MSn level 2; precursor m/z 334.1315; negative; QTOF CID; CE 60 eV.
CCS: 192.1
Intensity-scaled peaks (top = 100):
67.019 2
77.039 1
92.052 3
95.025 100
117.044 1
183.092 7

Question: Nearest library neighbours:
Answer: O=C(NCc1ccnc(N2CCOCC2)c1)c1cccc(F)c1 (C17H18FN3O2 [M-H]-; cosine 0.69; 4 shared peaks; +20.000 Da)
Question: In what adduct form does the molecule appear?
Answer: [M-H]-
Question: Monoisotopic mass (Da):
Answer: 335.1382
Question: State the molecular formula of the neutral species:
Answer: C18H17N5O2
Question: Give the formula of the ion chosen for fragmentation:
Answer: C18H16N5O2-
Question: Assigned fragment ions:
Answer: 183.092 C12H11N2-, 95.025 C4H3N2O-
Question: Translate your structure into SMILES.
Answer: O=C(NCc1nn(-c2ccccc2)c2c1CCC2)c1ccc(=O)[nH]n1
